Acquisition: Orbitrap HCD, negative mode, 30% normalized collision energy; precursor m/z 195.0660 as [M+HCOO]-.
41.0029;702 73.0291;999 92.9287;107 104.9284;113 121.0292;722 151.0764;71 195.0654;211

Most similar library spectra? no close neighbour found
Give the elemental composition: C9H10O2
Sum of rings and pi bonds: 5
Which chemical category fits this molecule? Benzenoids > Phenols > Benzenediols
Assign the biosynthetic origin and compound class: Shikimates and Phenylpropanoids > Phenylpropanoids (C6-C3) > Cinnamic acids and derivatives
Structure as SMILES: C=CCc1ccc(O)c(O)c1
Proper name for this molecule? 4-Allylpyrocatechol
Which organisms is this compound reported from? Piper betle, Dracaena draco and 2 more
